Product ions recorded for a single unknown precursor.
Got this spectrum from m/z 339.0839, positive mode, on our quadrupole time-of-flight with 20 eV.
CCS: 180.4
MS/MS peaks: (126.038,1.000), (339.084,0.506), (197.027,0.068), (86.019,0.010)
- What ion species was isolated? [M+H]+
- what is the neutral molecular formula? C15H18N2O3S2
- Best-matching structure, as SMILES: c1cc(S(=O)(=O)NCc2nc(C)c(C)s2)cc2c1OC(C)C2
- Common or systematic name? N-[(4,5-dimethyl-1,3-thiazol-2-yl)methyl]-2-methyl-2,3-dihydro-1-benzofuran-5-sulfonamide
